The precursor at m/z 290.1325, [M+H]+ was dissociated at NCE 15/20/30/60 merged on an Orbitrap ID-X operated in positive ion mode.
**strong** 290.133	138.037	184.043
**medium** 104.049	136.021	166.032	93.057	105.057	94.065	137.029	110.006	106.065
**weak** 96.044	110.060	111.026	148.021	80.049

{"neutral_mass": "289.1249", "precursor_ion": "C15H20N3OS+", "fragments": "166.032 C8H8NOS+, 138.037 C7H8NS+, 136.021 C7H6NS+, 104.049 C7H6N+, 93.057 C6H7N+", "formula": "C15H19N3OS", "rdbe": "8", "groups": "amide, nitrile, thioether, pyridine, piperidine", "smiles": "CCSc1cccnc1C(=O)N1CCC(C)(C#N)CC1"}
